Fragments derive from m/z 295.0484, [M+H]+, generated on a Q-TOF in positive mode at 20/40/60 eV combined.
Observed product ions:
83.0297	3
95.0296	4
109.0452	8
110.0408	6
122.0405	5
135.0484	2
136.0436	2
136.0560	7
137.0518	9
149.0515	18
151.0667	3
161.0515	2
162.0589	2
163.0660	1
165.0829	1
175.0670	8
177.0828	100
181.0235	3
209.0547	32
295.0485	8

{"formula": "C12H11FN4S2", "smiles": "CCn1c(CSc2nncs2)nc2cc(F)ccc21", "name": "1-ethyl-5-fluoro-2-[(1,3,4-thiadiazol-2-ylsulfanyl)methyl]-1H-1,3-benzodiazole"}
